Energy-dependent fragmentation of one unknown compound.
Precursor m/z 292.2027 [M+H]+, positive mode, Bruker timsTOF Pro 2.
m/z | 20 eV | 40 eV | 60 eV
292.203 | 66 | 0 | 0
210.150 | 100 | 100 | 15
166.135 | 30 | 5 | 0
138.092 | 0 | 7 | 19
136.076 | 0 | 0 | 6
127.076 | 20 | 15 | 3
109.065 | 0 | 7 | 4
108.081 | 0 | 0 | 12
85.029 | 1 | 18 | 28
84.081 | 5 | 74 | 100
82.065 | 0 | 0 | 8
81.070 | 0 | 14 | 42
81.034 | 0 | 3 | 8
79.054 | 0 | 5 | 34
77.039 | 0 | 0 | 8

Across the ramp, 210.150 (C12H20NO2+) is the base peak at the low end and 84.081 (C5H10N+) at the high end.
Question: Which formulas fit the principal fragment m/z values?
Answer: 210.150 C12H20NO2+; 166.135 C9H16N3+; 138.092 C8H12NO+; 127.076 C7H11O2+; 108.081 C7H10N+; 85.029 C4H5O2+; 84.081 C5H10N+; 81.070 C6H9+
Question: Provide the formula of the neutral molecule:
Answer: C16H25N3O2
Question: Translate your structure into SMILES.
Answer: Cc1cnn(CC2CCCN2C(=O)CCC2CCCO2)c1
